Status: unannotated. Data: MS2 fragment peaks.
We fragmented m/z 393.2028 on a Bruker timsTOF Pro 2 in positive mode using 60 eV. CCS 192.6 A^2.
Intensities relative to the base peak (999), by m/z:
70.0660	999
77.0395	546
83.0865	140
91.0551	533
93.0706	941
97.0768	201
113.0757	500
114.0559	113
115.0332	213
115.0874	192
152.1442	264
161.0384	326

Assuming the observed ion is [M+H]+, M is 393.2028 - 1.0073 = 392.1955 Da.
10 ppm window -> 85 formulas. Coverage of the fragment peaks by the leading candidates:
C12H26FN10O2P -1.7 ppm, 100%
C18H30F2N2O3S +2.6 ppm, 100%
C18H33FN2O2S2 -3.1 ppm, 100%
C16H27F3N6S -3.8 ppm, 94%
Fragments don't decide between C18H30F2N2O3S and C12H26FN10O2P here. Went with C18H30F2N2O3S (+2.6 ppm, RDBE 4).
Main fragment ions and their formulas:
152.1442 C10H18N+, loss of C8H13F2NO3S
115.0874 C5H11N2O+, loss of C13H20F2O2S
113.0757 C7H10F+, loss of C11H21FN2O3S
97.0768 C5H9N2+, loss of C13H22F2O3S
70.0660 C4H8N+, loss of C14H23F2NO3S
Proposed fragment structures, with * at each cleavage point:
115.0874 *NC1CCCN(*)C1=O
Answer: N-(1-cyclohexyl-2-oxopiperidin-3-yl)-1-(2,2-difluorocyclohexyl)methanesulfonamide; C18H30F2N2O3S; O=C1C(NS(=O)(=O)CC2CCCCC2(F)F)CCCN1C1CCCCC1
